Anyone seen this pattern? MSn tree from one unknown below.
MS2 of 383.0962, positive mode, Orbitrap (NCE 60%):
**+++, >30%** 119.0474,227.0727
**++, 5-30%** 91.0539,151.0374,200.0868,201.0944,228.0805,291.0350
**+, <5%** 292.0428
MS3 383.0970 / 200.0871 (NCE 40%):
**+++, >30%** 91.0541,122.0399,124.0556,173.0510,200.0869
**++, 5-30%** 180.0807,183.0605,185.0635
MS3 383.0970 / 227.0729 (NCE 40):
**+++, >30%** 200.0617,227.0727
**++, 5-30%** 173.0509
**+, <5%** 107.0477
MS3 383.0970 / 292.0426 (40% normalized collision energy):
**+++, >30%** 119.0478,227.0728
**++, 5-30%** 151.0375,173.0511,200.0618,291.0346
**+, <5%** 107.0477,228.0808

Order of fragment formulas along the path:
C19H16FN4O2S+, minus C6H5N3O2S gives C13H11FN+
- Adduct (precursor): [M+H]+
- Formula: C19H15FN4O2S
- SMILES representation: c1cccc(CN(c2cccc(F)c2)S(=O)(=O)c2ccc3nncn3c2)c1
- Which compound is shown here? N-BENZYL-N-(3-FLUOROPHENYL)-[1,2,4]TRIAZOLO[4,3-A]PYRIDINE-6-SULFONAMIDE
